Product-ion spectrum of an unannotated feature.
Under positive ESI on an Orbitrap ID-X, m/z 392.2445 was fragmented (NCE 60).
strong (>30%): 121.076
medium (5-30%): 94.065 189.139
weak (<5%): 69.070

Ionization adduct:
[M+H]+
Elemental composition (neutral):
C23H29N5O
SMILES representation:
CC(C)(C#N)c1ccc(NC(=O)NC2CCCc3cn(C4CCCC4)nc32)cc1
